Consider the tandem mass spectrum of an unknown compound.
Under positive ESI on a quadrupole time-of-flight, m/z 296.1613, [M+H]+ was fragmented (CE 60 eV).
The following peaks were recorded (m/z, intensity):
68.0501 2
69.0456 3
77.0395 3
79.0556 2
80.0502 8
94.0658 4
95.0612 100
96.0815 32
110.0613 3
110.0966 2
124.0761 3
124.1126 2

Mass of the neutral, [M+H]+ basis: 296.1613 - 1.0073 = 295.1540 Da
Accurate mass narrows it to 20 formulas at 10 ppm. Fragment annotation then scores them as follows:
C14H21N3O4 +2.8 ppm, 100%
C12H23F2N3OS +3.5 ppm, 100%
C12H18FN7O -5.6 ppm, 100%
C9H19F2N7O2 -9.5 ppm, 100%
Equal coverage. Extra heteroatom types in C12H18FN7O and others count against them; C14H21N3O4 stands (+2.8 ppm, RDBE 6).
Identify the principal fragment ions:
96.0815 C6H10N+, loss of C8H12N2O4
95.0612 C5H7N2+, loss of C9H15NO4
94.0658 C6H8N+, loss of C8H14N2O4
80.0502 C5H6N+, loss of C9H16N2O4
69.0456 C3H5N2+, loss of C11H17NO4
Which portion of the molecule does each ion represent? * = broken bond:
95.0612 *C(C)n1cccn1
69.0456 *n1cccn1
Compound: 3-(methoxymethyl)-1-[2-(1H-pyrazol-1-yl)propanoyl]piperidine-3-carboxylic acid. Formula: C14H21N3O4. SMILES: O=C(C(C)n1cccn1)N1CCCC(COC)(C(=O)O)C1.
